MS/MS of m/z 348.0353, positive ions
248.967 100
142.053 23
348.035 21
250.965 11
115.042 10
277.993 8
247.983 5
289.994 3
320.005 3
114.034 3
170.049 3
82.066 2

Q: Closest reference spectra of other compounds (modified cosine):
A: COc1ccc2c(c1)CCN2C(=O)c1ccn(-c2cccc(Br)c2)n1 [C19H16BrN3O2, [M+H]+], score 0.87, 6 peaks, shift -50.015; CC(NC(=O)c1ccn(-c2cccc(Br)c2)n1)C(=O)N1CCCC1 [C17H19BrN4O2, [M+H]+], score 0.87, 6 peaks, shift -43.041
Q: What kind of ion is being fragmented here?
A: [M+H]+
Q: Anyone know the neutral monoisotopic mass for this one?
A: 347.0269
Q: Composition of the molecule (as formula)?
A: C15H14BrN3O2
Q: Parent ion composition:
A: C15H15BrN3O2+
Q: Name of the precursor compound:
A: 1-[1-(3-bromophenyl)-1H-pyrazole-3-carbonyl]-6-oxa-1-azaspiro[3.3]heptane
Q: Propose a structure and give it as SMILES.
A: c1cn(-c2cccc(Br)c2)nc1C(=O)N1CCC12COC2
Q: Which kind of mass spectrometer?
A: Bruker timsTOF Pro 2
Q: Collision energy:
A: 20/40/60 eV combined
Q: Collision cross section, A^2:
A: 172.3
